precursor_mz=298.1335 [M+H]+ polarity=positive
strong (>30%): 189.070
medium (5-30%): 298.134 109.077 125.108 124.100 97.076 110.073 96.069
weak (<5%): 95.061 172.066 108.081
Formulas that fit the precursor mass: C12H25ClNO3P (+0.6 ppm), C12H19N5O2S (+0.9 ppm), C11H21ClFN3O3 (+2.3 ppm); 25 CHNOPSFCl formulas within 10 ppm
What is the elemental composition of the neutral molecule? C12H19N5O2S
What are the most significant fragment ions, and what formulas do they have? 189.070 C7H13N2O2S+, 125.108 C7H13N2+, 124.100 C7H12N2+, 110.073 C5H8N3+, 109.077 C6H9N2+, 97.076 C5H9N2+, 96.069 C5H8N2+, 95.061 C5H7N2+
Predicted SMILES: CCn1nc(C)c(S(=O)(=O)N(C)c2cnn(C)c2)c1C
MS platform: Bruker timsTOF Pro 2
CE: stepped 20/40/60 eV
CCS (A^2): 165.7
